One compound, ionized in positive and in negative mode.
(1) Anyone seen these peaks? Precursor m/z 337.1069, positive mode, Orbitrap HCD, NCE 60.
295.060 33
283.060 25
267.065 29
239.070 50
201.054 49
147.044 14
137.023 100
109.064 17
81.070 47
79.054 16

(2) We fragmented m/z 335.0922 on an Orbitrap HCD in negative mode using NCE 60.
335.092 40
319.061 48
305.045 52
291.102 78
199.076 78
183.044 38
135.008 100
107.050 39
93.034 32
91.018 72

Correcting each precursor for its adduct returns 336.0996 from 337.1069 as [M+H]+; 336.0995 from 335.0922 as [M-H]-.
Neutral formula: C20H16O5. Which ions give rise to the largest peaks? from the [M-H]- precursor, 319.061 C19H11O5-; 305.045 C18H9O5-; 291.102 C19H15O3-; 107.050 C7H7O-; 91.018 C6H3O-. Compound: Glabrone. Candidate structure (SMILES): CC1(C)C=Cc2c(ccc(-c3coc4cc(O)ccc4c3=O)c2O)O1. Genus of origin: Glycyrrhiza.
